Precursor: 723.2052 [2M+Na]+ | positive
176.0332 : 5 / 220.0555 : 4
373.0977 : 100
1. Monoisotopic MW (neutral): 350.1078
2. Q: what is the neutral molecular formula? C17H16F2N2O4
3. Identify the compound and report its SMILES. OC(=O)CCN(Cc1cccc(F)c1F)C(=O)c1cc(C2CC2)on1
4. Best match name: 3-[1-(5-cyclopropyl-1,2-oxazol-3-yl)-N-[(2,3-difluorophenyl)methyl]formamido]propanoic acid
5. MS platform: Bruker timsTOF Pro 2
6. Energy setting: 40 eV
7. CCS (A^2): 261.8
